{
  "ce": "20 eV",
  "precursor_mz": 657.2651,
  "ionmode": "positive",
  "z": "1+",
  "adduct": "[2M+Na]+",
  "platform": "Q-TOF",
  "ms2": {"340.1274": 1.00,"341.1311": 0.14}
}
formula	C16H19N3O4
fragments	340.1274 C16H19N3NaO4+
rdbe	9
